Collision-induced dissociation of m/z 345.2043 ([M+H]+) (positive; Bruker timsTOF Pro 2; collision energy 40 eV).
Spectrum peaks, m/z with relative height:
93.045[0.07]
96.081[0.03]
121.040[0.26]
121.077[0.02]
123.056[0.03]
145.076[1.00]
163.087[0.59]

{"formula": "C17H24N6O2", "smiles": "CC(C)Nc1ncccc1C(=O)N1CCCC(O)(Cn2ccnn2)C1"}
